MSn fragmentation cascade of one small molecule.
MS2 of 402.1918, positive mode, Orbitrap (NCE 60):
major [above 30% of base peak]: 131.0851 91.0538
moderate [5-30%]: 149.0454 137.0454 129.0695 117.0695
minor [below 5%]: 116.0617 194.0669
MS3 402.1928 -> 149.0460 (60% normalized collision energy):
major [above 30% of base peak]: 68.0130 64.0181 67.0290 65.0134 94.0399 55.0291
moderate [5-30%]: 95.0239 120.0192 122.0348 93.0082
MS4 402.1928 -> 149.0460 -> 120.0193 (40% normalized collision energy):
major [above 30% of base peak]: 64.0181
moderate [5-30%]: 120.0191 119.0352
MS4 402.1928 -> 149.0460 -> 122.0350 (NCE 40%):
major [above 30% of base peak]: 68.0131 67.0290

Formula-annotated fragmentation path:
C23H24N5O2+ -(C17H19NO)-> C6H5N4O+ -(CH3N)-> C5H2N3O+
C23H24N5O2+ -(C17H19NO)-> C6H5N4O+ -(CHN)-> C5H4N3O+
How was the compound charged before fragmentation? [M+H]+
Molecular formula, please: C23H23N5O2
Molecular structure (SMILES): c1ccccc1CCCC(NC(=O)Cn1ncc2c(=O)[nH]cnc21)c1ccccc1
